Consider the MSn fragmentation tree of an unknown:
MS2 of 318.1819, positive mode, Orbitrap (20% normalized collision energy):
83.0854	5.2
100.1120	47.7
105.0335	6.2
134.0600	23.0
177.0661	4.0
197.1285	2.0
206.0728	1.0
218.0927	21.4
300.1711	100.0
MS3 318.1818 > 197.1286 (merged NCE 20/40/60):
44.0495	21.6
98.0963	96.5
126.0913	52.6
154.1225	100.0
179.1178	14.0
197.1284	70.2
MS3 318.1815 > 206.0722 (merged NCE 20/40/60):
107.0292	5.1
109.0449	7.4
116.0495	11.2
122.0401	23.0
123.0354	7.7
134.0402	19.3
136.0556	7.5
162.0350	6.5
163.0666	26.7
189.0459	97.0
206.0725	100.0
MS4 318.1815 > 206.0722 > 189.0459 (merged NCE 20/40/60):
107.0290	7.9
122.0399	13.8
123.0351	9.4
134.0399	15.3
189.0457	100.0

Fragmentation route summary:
C17H24N3O3+ -(C4H16O3)-> C13H8N3+ -(H3N)-> C13H5N2+
Q: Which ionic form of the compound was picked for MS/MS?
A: [M+H]+
Q: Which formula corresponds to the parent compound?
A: C17H23N3O3
Q: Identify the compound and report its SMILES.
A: Cc1noc(-c2ccccc2)c1NC(=O)NC(C)(C)C(C)(C)O
